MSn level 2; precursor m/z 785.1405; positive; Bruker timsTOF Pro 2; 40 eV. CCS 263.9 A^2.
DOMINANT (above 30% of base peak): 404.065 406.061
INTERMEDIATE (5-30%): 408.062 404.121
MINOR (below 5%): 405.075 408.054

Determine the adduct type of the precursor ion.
[2M+Na]+
Composition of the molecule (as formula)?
C16H17Cl2N5O2
Top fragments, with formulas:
404.065 C16H17Cl2N5NaO2+
